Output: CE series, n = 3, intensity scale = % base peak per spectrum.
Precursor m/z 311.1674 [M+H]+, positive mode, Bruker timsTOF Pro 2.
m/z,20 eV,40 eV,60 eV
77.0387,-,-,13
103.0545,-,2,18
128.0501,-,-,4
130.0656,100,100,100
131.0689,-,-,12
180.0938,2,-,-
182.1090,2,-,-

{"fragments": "130.0656 C9H8N+; 77.0387 C6H5+", "formula": "C18H19FN4", "smiles": "Fc1cccnc1N1CCC(NCc2cccc3[nH]ccc23)C1"}
